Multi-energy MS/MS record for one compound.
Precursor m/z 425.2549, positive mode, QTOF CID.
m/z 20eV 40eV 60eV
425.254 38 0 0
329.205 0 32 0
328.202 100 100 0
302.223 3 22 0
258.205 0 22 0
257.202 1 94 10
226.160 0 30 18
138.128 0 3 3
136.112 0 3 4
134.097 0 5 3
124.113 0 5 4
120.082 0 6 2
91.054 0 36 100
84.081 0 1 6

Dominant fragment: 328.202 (C19H26N3O2+) at low energy, 91.054 (C7H7+) at high energy.
Adduct	[M+H]+
Fragments	328.202 C19H26N3O2+; 302.223 C18H28N3O+; 257.202 C17H25N2+; 226.160 C16H20N+; 91.054 C7H7+
Formula	C24H32N4O3
Smiles	N1(CC(=O)NC(=O)NCc2ccco2)CCCC1C1CCN(Cc2ccccc2)CC1
Name	3-{2-[2-(1-benzylpiperidin-4-yl)pyrrolidin-1-yl]acetyl}-1-[(furan-2-yl)methyl]urea
